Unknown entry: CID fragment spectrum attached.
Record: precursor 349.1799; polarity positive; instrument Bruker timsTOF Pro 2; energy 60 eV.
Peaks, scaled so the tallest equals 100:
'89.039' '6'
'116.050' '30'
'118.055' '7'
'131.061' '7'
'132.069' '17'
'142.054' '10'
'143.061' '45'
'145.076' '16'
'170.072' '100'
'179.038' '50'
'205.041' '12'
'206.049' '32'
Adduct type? [M+H]+. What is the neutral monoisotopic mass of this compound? 348.1717. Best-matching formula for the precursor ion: C18H26ClN4O+. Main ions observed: 206.049 C10H9ClN3+, 170.072 C10H8N3+, 145.076 C9H9N2+, 143.061 C9H7N2+, 132.069 C8H8N2+, 131.061 C8H7N2+, 116.050 C8H6N+, 89.039 C7H5+. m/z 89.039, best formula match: C7H5+. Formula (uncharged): C18H25ClN4O. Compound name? N-{[2-(4-chloro-1H-pyrazol-1-yl)-6-methylpyridin-3-yl]methyl}-2,2,5,5-tetramethyloxolan-3-amine. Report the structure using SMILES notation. Cc1ccc(CNC2CC(C)(C)OC2(C)C)c(-n2cc(Cl)cn2)n1.
